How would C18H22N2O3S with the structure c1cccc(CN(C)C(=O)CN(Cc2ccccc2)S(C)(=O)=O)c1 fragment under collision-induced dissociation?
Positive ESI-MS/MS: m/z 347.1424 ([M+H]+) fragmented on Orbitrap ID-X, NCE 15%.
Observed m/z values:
Product m/z	71.0602	91.0540	167.0483	181.1010	347.1417
Relative intensity	0.02	1.00	0.09	0.45	0.19
assignment	-	C7H7+	C4H11N2O3S+	-	C18H23N2O3S+
